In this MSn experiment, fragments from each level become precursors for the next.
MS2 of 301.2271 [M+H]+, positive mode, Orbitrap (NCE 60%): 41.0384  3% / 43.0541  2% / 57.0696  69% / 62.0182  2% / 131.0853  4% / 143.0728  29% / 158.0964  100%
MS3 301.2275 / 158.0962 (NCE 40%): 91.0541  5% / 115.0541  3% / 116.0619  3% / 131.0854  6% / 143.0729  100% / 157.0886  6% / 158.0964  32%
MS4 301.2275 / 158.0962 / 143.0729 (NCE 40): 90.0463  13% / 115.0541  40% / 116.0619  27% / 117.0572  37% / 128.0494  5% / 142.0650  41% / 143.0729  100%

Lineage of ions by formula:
C19H29N2O+, minus C8H17NO gives C11H12N+, minus CH3 gives C10H9N+
FORMULA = C19H28N2O
SMILES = CCCC(CCC)C(=O)NCCc1c[nH]c2ccc(C)cc12
